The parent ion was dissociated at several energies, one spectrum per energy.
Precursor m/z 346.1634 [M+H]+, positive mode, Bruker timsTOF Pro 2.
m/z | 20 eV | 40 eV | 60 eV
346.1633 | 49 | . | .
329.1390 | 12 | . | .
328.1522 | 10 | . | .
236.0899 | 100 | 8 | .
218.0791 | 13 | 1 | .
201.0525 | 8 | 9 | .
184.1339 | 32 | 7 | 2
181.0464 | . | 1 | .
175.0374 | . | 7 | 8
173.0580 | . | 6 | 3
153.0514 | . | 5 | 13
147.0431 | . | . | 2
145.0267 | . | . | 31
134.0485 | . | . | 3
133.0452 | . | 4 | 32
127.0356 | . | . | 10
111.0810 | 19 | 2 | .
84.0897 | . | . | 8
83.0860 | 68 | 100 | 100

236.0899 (C10H13F3NO2+) is most intense at low collision energy but is overtaken by 83.0860 (C6H11+) at high collision energy.
Question: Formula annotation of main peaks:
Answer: 329.1390 C17H20F3O3+, 328.1522 C17H21F3NO2+, 236.0899 C10H13F3NO2+, 218.0791 C10H11F3NO+, 184.1339 C10H18NO2+, 153.0514 C9H7F2+, 145.0267 C7H4F3+, 127.0356 C7H5F2+
Question: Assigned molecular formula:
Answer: C17H22F3NO3
Question: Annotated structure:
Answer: O=C(NCC(O)COc1ccc(C(F)(F)F)cc1)C1CCCCC1
Question: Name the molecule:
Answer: N-{2-hydroxy-3-[4-(trifluoromethyl)phenoxy]propyl}cyclohexanecarboxamide
